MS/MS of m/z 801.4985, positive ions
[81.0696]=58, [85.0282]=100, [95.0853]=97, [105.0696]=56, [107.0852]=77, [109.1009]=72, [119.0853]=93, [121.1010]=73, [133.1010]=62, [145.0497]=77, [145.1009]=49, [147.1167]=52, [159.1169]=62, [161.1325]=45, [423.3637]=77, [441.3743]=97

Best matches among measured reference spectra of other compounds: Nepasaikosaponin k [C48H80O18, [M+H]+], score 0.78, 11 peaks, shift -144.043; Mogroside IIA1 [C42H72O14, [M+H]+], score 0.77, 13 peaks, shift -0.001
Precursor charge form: [M+H]+
Anyone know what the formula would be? C42H72O14
Major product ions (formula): 441.3743 C30H49O2+, 145.0497 C6H9O4+, 119.0853 C9H11+, 95.0853 C7H11+, 85.0282 C4H5O2+
Chemical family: Steroidal glycosides
Resolved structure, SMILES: CC(CCC(O)C(C)(C)O)C1CCC2(C)C3CC=C4C(CCC(OC5OC(COC6OC(CO)C(O)C(O)C6O)C(O)C(O)C5O)C4(C)C)C3(C)C(O)CC12C
Name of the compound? Mogroside II-A2
Instrument: Orbitrap ID-X
Which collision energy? merged NCE 15/20/60
